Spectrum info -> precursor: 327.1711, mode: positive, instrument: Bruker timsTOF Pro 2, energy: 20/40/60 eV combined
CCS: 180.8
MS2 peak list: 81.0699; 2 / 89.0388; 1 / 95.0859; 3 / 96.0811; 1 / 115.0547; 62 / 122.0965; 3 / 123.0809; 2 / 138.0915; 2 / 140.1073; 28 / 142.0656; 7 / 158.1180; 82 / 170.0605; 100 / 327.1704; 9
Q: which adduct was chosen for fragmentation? [M+H]+. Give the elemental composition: C19H22N2O3. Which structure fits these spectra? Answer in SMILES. O=C(O)CCC1CCCCN1C(=O)c1ccc(-c2ccccc2)[nH]1.
